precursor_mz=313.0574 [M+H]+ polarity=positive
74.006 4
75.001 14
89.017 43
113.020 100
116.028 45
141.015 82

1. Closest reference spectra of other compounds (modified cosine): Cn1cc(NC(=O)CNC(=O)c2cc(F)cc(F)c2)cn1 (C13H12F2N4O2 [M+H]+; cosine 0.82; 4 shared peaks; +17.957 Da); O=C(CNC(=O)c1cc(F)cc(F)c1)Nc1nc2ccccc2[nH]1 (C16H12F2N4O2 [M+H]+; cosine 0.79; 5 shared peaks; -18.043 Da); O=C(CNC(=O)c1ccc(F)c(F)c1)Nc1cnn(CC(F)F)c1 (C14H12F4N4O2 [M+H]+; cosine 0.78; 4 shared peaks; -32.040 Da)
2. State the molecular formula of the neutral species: C12H10F2N4O2S
3. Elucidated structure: Cc1nsc(NC(=O)CNC(=O)c2cc(F)cc(F)c2)n1
4. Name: 2-[(3,5-difluorophenyl)formamido]-N-(3-methyl-1,2,4-thiadiazol-5-yl)acetamide
5. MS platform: Bruker timsTOF Pro 2
6. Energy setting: 60 eV
7. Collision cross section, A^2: 169.8
